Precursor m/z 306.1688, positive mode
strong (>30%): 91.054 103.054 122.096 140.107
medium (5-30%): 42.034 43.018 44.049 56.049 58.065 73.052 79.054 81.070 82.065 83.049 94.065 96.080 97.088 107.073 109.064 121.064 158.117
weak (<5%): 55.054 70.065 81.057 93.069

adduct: [M+H]+
candidate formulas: C12H23F4NO3 (+0.4 ppm), C18H24FNS (+0.6 ppm), C10H20FN7O3 (+1.2 ppm), C17H23NO4 (-3.9 ppm); 10 CHNOPSFCl formulas within 5 ppm
formula: C17H23NO4
fragments: 140.107 C8H14NO+, 103.054 C8H7+, 91.054 C7H7+
class: Alkaloids and derivatives / Tropane alkaloids
smiles: CN1C2CC(OC(=O)C(CO)c3ccccc3)CC1C(O)C2
name: anisodamine
reported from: Hyoscyamus albus, Anisodus tanguticus and others
instrument: Orbitrap ID-X
collision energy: 60% (normalized)
